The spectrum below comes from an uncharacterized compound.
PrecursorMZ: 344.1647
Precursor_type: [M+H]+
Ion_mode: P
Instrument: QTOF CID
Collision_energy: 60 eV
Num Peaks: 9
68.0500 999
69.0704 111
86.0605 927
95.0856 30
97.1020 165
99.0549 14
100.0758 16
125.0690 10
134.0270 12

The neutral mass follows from [M+H]+ as 344.1647 - 1.0073 = 343.1574 Da.
Of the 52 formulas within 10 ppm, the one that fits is C15H25N3O4S (+2.5 ppm, RDBE 5).
Product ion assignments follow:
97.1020 C7H13+, loss of C8H13N3O4S
95.0856 C7H11+, loss of C8H15N3O4S
86.0605 C4H8NO+, loss of C11H18N2O3S
69.0704 C5H9+, loss of C10H17N3O4S
68.0500 C4H6N+, loss of C11H20N2O4S
Structural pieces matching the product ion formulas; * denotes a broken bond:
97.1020 *CC1CCCCC1
95.0856 *CC1CCCCC1
86.0605 *C1CC(O)CN1*
69.0704 *CCCCC*
Solution: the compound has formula C15H25N3O4S and SMILES CCc1noc(C2CC(O)CN2S(=O)(=O)CC2CCCCC2)n1.
